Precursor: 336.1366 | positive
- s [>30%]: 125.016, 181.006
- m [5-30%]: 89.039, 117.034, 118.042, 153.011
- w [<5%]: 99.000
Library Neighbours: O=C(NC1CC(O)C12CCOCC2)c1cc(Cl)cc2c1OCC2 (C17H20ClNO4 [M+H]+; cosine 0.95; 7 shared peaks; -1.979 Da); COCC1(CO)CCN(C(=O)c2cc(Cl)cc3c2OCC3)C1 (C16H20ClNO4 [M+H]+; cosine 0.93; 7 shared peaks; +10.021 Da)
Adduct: [M+H]+
Neutral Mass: 335.1288
Formula: C18H22ClNO3
Fragments: 181.006 C9H6ClO2+, 153.011 C8H6ClO+, 125.016 C7H6Cl+, 117.034 C8H5O+, 89.039 C7H5+
Smiles: c1c(Cl)cc(C(=O)N2CCC(OC3CCC3)CC2)c2c1CCO2
Instrument: Bruker timsTOF Pro 2
Collision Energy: 60 eV
Ccs: 182.6
